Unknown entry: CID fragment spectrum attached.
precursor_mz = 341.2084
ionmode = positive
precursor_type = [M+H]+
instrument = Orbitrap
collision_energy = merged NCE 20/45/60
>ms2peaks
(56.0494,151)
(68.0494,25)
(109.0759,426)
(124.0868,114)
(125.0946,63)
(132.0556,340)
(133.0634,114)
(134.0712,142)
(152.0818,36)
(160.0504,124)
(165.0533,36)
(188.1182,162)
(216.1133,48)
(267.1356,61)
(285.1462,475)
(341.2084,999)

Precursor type [M+H]+; M(neutral) = 341.2084 - 1.0073 = 340.2011 Da.
For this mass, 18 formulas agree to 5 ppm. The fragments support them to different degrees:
C18H24N6O -0.1 ppm, 98%
C15H25FN6O2 -3.5 ppm, 69%
C16H29N4O2P -5.0 ppm, 69%
Highest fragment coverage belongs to C18H24N6O, which deviates by -0.1 ppm and has RDBE 10.
Key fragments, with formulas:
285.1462 C14H17N6O+, loss of C4H8
188.1182 C11H14N3+, loss of C7H11N3O
160.0504 C8H6N3O+, loss of C10H19N3
134.0712 C7H8N3+, loss of C11H17N3O
133.0634 C7H7N3+, loss of C11H18N3O
132.0556 C7H6N3+, loss of C11H19N3O
125.0946 C6H11N3+, loss of C12H14N3O
124.0868 C6H10N3+, loss of C12H15N3O
109.0759 C6H9N2+, loss of C12H16N4O
Spectrum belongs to 1-(butan-2-yl)-6-methyl-N-(1,3,5-trimethyl-1H-pyrazol-4-yl)-1H-pyrazolo[3,4-b]pyridine-4-carboxamide (C18H24N6O); structure given as c12cnn(C(C)CC)c1nc(C)cc2C(=O)Nc1c(C)nn(C)c1C.
